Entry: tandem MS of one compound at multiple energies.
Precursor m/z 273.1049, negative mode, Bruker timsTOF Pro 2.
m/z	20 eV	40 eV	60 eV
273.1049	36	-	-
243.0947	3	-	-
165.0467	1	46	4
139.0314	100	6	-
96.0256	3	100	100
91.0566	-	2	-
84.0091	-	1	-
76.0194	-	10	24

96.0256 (C5H3FN-) becomes the base peak at high energy, while 139.0314 (C6H4FN2O-) holds that role at low energy.
Selected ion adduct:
[M-H]-
Assigned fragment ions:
165.0467 C8H6FN2O-; 139.0314 C6H4FN2O-; 96.0256 C5H3FN-; 76.0194 C5H2N-
Best-fit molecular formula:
C15H15FN2O2
State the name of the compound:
5-fluoro-N-(1-hydroxy-3-phenylpropan-2-yl)pyridine-3-carboxamide
Annotation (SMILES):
O=C(NC(CO)Cc1ccccc1)c1cncc(F)c1
